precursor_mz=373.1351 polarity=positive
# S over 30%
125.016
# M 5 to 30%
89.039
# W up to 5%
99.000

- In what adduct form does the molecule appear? [M+H]+
- Which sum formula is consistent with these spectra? C17H25ClN2O3S
- Which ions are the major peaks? 89.039 C7H5+
- SMILES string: O=S(=O)(CC1CCCO1)NC1CCN(Cc2ccc(Cl)cc2)CC1
- Which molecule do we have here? N-{1-[(4-chlorophenyl)methyl]piperidin-4-yl}-1-(oxolan-2-yl)methanesulfonamide
- Instrument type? Bruker timsTOF Pro 2
- Energy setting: 60 eV
- Collision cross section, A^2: 186.6
